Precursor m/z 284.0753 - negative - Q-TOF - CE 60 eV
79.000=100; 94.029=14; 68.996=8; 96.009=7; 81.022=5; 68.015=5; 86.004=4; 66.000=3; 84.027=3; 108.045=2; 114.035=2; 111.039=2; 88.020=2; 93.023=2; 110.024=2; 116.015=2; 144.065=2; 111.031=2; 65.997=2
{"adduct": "[M-H]-", "formula": "C10H14F3NO5", "fragments": "94.029 C5H4NO-, 79.000 C2HF2O-, 68.996 CF3-", "smiles": "N1(C(=O)COCC(F)(F)F)CCOCC1CC(=O)O"}
